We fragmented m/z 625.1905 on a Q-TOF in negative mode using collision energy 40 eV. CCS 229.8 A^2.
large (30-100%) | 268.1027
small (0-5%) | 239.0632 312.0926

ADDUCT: [2M-H]-
FORMULA: C14H19NO5S
